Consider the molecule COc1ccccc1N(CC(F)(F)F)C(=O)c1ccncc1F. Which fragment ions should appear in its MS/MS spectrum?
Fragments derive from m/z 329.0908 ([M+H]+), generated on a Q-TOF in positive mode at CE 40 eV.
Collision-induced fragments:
m/z 96.0251 ... 6, 97.0327 ... 100, 121.0526 ... 8, 124.0197 ... 18, 136.0759 ... 6, 190.0478 ... 9, 197.0712 ... 26, 203.0619 ... 5, 204.0740 ... 6, 215.0619 ... 6, 217.0348 ... 15, 217.0777 ... 7, 251.0795 ... 9, 266.0666 ... 15, 281.0901 ... 10, 329.0914 ... 10.
